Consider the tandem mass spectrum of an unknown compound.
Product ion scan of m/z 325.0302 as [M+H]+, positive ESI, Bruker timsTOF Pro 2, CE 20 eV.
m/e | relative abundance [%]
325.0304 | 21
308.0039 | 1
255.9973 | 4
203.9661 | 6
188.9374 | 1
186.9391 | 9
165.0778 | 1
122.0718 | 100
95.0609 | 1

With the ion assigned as [M+H]+, the free molecule has mass 325.0302 - 1.0073 = 324.0229.
Elemental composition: C12H13BrN4O2, +2.3 ppm, RDBE 8.
Explained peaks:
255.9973 C10H11BrNO2+, loss of C2H3N3
203.9661 C6H7BrNO2+, loss of C6H7N3
186.9391 C6H4BrO2+, loss of C6H10N4
122.0718 C6H8N3+, loss of C6H6BrNO2
Substructures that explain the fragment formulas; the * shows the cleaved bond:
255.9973 *C1(NC(=O)c2oc(Br)cc2C)CCC1
203.9661 *NC(=O)c1oc(Br)cc1C
186.9391 *C(=O)c1oc(Br)cc1C
122.0718 *C1(c2nnc[nH]2)CCC1
Annotation: Cc1cc(Br)oc1C(=O)NC1(c2nnc[nH]2)CCC1, C12H13BrN4O2
